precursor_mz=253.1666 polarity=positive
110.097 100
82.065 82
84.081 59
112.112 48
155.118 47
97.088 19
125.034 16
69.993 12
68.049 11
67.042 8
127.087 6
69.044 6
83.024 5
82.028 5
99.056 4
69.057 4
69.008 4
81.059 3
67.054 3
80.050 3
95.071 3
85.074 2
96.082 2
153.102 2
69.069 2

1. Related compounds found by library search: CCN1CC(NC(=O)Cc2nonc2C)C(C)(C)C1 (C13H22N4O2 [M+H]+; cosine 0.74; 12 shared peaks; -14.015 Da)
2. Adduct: [M+H]+
3. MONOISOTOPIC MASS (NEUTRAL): 252.1586
4. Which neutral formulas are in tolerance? C9H21FN4O3 (-1.8 ppm), C12H20N4O2 (+2.8 ppm), C7H21ClN8 (+6.2 ppm), C11H24O6 (+8.1 ppm); 6 CHNOPSFCl formulas within 10 ppm
5. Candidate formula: C12H20N4O2
6. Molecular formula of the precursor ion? C12H21N4O2+
7. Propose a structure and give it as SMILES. CCN1CCC(CNC(=O)Nc2cc(C)on2)C1
8. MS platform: Bruker timsTOF Pro 2
9. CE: 60 eV
10. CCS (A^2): 156.5
